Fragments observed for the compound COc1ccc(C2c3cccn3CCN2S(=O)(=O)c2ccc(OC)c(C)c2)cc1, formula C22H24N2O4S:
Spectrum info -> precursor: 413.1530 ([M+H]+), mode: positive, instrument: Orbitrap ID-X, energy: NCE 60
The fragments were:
['91.0538' '25.0' C7H7+ | '93.0695' '2.0' C7H9+ | '94.0647' '2.3' C6H8N+ | '95.0487' '6.4' C6H7O+ | '105.0443' '2.3' C6H5N2+ | '106.0409' '2.3' C7H6O+ | '109.0644' '7.4' C7H9O+ | '119.0600' '6.1' C7H7N2+ | '121.0644' '100.0' C8H9O+ | '137.0593' '13.9' | '139.0749' '10.9' | '149.0706' '20.3' | '170.0595' '2.6' C11H8NO+ | '185.0264' '6.8' C8H9O3S+ | '186.0910' '14.1' C12H12NO+ | '227.1178' '11.4' C14H15N2O+]
